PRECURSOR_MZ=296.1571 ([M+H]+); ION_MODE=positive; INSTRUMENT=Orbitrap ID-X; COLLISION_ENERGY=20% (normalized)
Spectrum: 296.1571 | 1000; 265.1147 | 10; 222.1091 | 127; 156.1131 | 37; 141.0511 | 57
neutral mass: 295.1496
formula: C15H19F2N3O
fragments: 222.1091 C13H14F2N+; 156.1131 C7H14N3O+; 141.0511 C8H7F2+
groups: tertiary amine; urea; benzene ring; piperidine; aryl fluoride
smiles: CN1C(=O)NC2CN(CCc3ccc(F)c(F)c3)CCC21
